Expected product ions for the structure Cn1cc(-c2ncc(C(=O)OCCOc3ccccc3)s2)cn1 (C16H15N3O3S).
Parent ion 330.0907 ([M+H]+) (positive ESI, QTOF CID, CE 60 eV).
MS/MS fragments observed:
> 30 %: 77.0384 / 98.0059 / 108.0558 / 110.0061 / 125.0171 / 141.9963 / 153.9960 / 169.0073 | 5–30 %: 124.0089 / 138.0252 / 139.0307 / 164.0281 / 167.9993 / 183.0227 / 195.0099 / 210.0337
CCS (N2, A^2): 175.9
